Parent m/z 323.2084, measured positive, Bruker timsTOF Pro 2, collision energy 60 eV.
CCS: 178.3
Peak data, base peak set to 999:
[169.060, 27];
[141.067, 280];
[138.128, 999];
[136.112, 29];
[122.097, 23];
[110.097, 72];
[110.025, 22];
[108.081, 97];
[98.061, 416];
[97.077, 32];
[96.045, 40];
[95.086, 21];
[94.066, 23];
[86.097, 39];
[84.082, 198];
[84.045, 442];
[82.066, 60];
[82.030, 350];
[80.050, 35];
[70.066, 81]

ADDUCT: [M+H]+
FORMULA: C16H26N4O3
GROUPS: imide, tertiary amine, urea, piperidine
SMILES: CN1C(=O)CCC(NC(=O)NC2CC(N3CCCCC3)C2)C1=O
